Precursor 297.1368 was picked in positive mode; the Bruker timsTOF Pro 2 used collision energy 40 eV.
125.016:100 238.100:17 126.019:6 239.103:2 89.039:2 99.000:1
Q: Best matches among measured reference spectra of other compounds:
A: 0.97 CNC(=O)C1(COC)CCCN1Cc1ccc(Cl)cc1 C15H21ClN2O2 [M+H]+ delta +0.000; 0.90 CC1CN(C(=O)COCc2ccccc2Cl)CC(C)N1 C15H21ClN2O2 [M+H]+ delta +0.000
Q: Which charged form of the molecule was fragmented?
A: [M+H]+
Q: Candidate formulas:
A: C15H21ClN2O2 (+1.2 ppm), C10H22Cl2N6 (+4.1 ppm), C14H26Cl2O2 (-4.9 ppm); 29 CHNOPSFCl formulas within 10 ppm
Q: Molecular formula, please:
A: C15H21ClN2O2
Q: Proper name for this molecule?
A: 1-[(2-chlorophenyl)methyl]-2-(methoxymethyl)-N-methylpyrrolidine-2-carboxamide
Q: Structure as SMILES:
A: CNC(=O)C1(COC)CCCN1Cc1ccccc1Cl
